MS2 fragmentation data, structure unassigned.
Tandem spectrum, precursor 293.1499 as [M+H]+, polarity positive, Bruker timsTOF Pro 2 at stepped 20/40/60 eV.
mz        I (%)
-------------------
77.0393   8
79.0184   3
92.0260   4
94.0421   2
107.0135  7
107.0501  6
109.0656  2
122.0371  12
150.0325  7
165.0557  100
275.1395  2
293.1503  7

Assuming [M+H]+, what neutral mass results? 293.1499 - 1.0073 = 292.1426 Da.
Candidates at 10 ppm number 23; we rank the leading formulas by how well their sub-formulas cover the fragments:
C15H20N2O4 +1.1 ppm, 100%
C8H17FN8O3 +6.4 ppm, 96%
C8H20N8O2S -1.3 ppm, 93%
The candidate C15H20N2O4 wins on explained fragment intensity; error +1.1 ppm, RDBE 7.
How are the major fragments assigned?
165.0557 C9H9O3+, loss of C6H12N2O
122.0371 C7H6O2+, loss of C8H15N2O2
107.0501 C7H7O+, loss of C8H14N2O3
107.0135 C6H3O2+, loss of C9H18N2O2
92.0260 C6H4O+, loss of C9H17N2O3
79.0184 C5H3O+, loss of C10H18N2O3
77.0393 C6H5+, loss of C9H16N2O4; phenyl
Suggested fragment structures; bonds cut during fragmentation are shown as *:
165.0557 *C(=O)c1cc(OC)ccc1OC
Correct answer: C(=O)(NC1CCCCNC1=O)c1cc(OC)ccc1OC with formula C15H20N2O4
